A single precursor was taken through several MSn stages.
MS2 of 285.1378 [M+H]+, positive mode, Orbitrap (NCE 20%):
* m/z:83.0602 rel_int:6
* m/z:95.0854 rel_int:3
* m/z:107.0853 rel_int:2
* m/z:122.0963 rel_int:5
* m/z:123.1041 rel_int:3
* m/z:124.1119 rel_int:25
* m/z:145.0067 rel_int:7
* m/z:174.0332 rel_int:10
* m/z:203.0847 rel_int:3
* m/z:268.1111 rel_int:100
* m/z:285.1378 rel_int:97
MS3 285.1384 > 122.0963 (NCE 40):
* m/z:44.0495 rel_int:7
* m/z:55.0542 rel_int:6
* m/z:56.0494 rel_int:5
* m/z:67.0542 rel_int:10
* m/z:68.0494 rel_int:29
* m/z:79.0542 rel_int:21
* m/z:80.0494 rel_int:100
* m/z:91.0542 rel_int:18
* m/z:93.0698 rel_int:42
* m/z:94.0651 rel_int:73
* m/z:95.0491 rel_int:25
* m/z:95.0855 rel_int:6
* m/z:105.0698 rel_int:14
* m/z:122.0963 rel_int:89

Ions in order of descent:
C12H21N4O2S+ -(C4H9N3O2S)-> C8H12N+
Q: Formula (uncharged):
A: C12H20N4O2S
Q: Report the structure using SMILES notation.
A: Cc1[nH]ncc1S(=O)(=O)N1CC2CCCC(N)C2C1
